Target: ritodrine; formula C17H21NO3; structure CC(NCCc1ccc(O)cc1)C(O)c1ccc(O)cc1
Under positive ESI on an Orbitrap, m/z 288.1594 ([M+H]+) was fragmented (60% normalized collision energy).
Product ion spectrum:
1) 121.064 | 100 "C8H9O+"
2) 103.054 | 67 "C8H7+"
3) 93.069 | 56 "C7H9+"
4) 91.054 | 48 "C7H7+"
5) 95.049 | 37 "C6H7O+"
6) 105.069 | 32 "C8H9+"
7) 133.064 | 19 "C9H9O+"
8) 77.038 | 18 "C6H5+"
